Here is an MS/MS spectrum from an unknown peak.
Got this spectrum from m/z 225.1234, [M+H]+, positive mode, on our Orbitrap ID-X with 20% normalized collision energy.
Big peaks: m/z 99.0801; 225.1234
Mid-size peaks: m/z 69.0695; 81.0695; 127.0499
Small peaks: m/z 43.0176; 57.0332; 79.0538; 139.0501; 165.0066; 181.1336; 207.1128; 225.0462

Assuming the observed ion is [M+H]+, M is 225.1234 - 1.0073 = 224.1161 Da.
Exam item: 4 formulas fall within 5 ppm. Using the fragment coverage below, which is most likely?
C11H16N2O3 +0.1 ppm, 99%
C9H18F2N2S +1.1 ppm, 16%
C6H17ClN6O +4.0 ppm, 87%
C8H17FN2O4 -5.0 ppm, 78%
For C11H16N2O3, m/z 181.1336 corresponds to C10H17N2O+; C6H17ClN6O offers no such fragment.
Going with C11H16N2O3 here - most fragments fit it, +0.1 ppm off, RDBE 5.
Product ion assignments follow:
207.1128 C11H15N2O2+, loss of water (H2O)
127.0499 C5H7N2O2+, loss of C6H10O
99.0801 C6H11O+, loss of C5H6N2O2
81.0695 C6H9+, loss of C5H8N2O3
69.0695 C5H9+, loss of C6H8N2O3
57.0332 C3H5O+, loss of C8H12N2O2
43.0176 C2H3O+, loss of C9H14N2O2
The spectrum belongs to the C11H16N2O3 compound c1nn(CC2CCOCC2)c(C)c1C(=O)O.
